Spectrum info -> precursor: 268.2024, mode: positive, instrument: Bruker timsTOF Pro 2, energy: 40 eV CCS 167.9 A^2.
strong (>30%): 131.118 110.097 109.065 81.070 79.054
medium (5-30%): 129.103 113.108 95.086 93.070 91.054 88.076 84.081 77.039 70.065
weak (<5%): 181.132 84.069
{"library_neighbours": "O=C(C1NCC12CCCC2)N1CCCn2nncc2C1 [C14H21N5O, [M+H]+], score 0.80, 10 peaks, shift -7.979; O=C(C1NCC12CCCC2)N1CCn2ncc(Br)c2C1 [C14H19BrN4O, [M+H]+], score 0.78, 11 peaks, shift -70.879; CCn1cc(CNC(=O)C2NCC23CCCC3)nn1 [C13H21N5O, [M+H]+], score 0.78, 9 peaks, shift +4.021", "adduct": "[M+H]+", "neutral_mass": "267.1947", "candidate_formulas": "C7H25N9S (-0.9 ppm), C14H25N3O2 (+1.7 ppm), C11H26FN3O3 (-2.6 ppm), C9H26ClN7 (+4.9 ppm), C7H22FN9O (+7.4 ppm)", "formula": "C14H25N3O2", "precursor_ion": "C14H26N3O2+", "groups": "amide, alcohol, secondary amine, tertiary amine, piperazine", "smiles": "OCCN1CCN(C(=O)C2NCC23CCCC3)CC1"}
